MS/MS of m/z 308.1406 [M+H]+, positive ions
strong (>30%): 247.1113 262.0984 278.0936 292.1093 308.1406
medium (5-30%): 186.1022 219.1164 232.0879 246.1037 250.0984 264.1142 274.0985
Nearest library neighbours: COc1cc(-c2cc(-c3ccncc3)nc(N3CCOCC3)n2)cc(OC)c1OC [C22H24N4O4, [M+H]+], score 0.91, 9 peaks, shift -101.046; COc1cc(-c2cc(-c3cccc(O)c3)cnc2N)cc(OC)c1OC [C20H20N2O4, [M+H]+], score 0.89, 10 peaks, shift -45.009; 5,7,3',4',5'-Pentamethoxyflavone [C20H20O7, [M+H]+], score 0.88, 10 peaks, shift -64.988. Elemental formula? C15H18FN3O3. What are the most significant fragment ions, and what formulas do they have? 292.1093 C14H15FN3O3+; 278.0936 C13H13FN3O3+; 274.0985 C14H13FN3O2+; 264.1142 C13H15FN3O2+; 262.0984 C13H13FN3O2+; 250.0984 C12H13FN3O2+; 246.1037 C13H13FN3O+; 219.1164 C12H14FN3+. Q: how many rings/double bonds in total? 8. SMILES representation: CCc1ncnc(Nc2cc(OC)c(OC)c(OC)c2)c1F. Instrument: Orbitrap ID-X. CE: NCE 45.
